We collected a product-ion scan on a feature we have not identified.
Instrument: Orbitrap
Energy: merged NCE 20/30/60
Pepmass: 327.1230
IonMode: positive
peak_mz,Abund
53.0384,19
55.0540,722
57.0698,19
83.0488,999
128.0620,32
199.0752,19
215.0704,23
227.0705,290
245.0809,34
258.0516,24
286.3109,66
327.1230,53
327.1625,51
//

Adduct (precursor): [M+H-H2O]+
Elemental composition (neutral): C19H20O6
Identify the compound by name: Qianhucoumarin A
Suggested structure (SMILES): CC=C(C)C(=O)OC1c2c(ccc3ccc(=O)oc23)OC(C)(C)C1O
Most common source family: Apiaceae
